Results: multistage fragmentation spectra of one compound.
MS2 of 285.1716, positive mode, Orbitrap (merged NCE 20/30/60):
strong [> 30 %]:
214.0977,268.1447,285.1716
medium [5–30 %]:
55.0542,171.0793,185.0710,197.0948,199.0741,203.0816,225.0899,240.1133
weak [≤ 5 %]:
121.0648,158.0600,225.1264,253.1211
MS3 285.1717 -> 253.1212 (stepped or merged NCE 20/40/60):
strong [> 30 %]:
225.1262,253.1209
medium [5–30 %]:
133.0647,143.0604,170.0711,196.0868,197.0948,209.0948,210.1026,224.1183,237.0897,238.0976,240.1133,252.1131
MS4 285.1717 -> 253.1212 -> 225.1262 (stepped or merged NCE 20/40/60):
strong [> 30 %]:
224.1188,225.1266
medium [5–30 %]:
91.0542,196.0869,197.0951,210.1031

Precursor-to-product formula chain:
C16H21N4O+ -(CH6N)-> C15H15N3O+ -(CO)-> C14H15N3+
1. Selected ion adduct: [M+H]+
2. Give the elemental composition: C16H20N4O
3. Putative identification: 1-[4-(4-methoxyphenyl)pyrimidin-2-yl]piperidin-4-amine
4. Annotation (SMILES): COc1ccc(-c2ccnc(N3CCC(N)CC3)n2)cc1
